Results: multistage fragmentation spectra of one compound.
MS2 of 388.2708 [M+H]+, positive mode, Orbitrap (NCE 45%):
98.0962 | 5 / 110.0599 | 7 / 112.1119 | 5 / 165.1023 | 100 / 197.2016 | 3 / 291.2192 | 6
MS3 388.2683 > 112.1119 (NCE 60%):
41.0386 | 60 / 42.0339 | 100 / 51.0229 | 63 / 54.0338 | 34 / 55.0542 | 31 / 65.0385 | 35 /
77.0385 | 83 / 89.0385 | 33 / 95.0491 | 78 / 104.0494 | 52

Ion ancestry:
C21H34N5O2+ -(C14H20N4O2)-> C7H14N+
What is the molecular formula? C21H33N5O2
Resolved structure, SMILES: Cc1nc(CN2CCC(CNC(=O)c3cn(C)nc3C(C)(C)C)CC2)oc1C
